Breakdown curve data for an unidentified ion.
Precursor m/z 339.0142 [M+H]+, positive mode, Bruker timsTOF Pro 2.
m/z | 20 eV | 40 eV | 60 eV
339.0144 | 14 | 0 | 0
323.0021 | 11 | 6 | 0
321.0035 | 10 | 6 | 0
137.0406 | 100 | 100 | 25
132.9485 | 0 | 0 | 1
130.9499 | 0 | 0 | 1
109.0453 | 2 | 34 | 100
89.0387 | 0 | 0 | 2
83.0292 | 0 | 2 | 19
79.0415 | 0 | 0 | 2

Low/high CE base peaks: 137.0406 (C8H6FO+) / 109.0453 (C7H6F+).
Assign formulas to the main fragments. 321.0035 C14H11BrFN2O+; 137.0406 C8H6FO+; 109.0453 C7H6F+. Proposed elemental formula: C14H12BrFN2O2. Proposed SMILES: N(C(=O)c1ccc(F)cc1C)c1cn(C)cc(Br)c1=O.
